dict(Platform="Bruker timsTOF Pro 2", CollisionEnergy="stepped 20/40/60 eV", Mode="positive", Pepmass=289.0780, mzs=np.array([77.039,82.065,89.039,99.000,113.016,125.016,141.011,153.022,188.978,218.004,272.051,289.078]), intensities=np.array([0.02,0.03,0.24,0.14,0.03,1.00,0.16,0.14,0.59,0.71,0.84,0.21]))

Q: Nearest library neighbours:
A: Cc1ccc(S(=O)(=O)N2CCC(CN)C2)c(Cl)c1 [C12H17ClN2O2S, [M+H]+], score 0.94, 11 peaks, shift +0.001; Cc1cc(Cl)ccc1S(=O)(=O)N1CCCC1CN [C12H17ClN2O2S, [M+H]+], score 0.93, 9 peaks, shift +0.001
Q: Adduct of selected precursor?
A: [M+H]+
Q: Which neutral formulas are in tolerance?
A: C20H13Cl (+0.5 ppm), C12H17ClN2O2S (+2.8 ppm), C9H15ClF2N2O4 (+6.5 ppm), C7H17FN4O3S2 (-6.6 ppm), C14H18Cl2O2 (+8.1 ppm); 53 CHNOPSFCl formulas within 10 ppm
Q: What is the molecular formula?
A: C12H17ClN2O2S
Q: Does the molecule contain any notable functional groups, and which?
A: primary amine; sulfonamide; benzene ring; piperidine; aryl chloride
Q: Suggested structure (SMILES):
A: Cc1ccc(S(=O)(=O)N2CCC(N)CC2)c(Cl)c1
